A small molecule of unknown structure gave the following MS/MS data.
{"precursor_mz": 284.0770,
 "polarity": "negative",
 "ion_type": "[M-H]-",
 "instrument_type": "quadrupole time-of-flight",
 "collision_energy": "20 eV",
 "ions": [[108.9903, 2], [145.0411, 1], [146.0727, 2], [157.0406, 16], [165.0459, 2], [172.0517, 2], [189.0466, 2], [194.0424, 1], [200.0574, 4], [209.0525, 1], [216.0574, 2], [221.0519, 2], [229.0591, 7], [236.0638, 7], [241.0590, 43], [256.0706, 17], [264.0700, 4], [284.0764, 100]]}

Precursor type [M-H]-; M(neutral) = 284.0770 + 1.0073 = 285.0843 Da.
Got 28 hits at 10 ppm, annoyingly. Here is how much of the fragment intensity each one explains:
C7H16ClN5O5 +1.0 ppm, 78%
C11H10F3N5O +1.9 ppm, 97%
C8H11F4N5O2 -2.1 ppm, 84%
C8H12ClN9O -3.7 ppm, 59%
Formula C11H10F3N5O matches the most product ion signal (+1.9 ppm, 8 rings plus double bonds).
The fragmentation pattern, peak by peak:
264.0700 C11H8F2N5O-, loss of hydrogen fluoride (FH)
200.0574 C9H6N5O-, loss of C2H3F3
Substructures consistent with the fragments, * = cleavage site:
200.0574 *C(=O)Nc1ccc(Cc2nnn[nH]2)cc1
Everything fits C(F)(F)(F)CC(=O)Nc1ccc(Cc2nnn[nH]2)cc1, a C11H10F3N5O molecule.
